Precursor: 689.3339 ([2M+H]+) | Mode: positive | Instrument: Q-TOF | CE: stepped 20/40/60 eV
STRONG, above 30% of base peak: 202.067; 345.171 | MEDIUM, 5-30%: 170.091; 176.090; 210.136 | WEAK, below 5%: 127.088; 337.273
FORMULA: C18H21FN4O2
FRAGMENTS: 170.091 C7H12N3O2+, 127.088 C6H11N2O+
RDBE: 10
SMILES: C(=O)(NC1CCN(C(N)=O)CC1)c1ccc(-c2ccc(F)cc2)n1C
NAME: 4-[5-(4-fluorophenyl)-1-methyl-1H-pyrrole-2-amido]piperidine-1-carboxamide
